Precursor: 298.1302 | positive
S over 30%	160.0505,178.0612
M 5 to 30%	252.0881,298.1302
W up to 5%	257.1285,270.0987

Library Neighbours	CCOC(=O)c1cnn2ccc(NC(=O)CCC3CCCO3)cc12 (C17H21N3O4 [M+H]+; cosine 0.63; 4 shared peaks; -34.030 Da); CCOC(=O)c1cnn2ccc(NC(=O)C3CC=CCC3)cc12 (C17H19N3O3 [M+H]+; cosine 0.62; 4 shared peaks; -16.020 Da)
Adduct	[M+H]+
Candidate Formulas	C15H15N5O2 (+1.2 ppm), C10H16ClN9 (+4.1 ppm), C14H20ClN3O2 (-5.0 ppm); 13 CHNOPSFCl formulas within 5 ppm
Formula	C15H15N5O2
Fragments	252.0881 C13H10N5O+, 160.0505 C8H6N3O+
Neutral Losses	C2H6O (ethanol) to 252.0881
Groups	amide, pyridine, pyrazole, pyrimidine
Smiles	CCOc1ncccc1NC(=O)c1cnn2ccc(C)nc12
Instrument	Orbitrap ID-X
Collision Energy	NCE 20
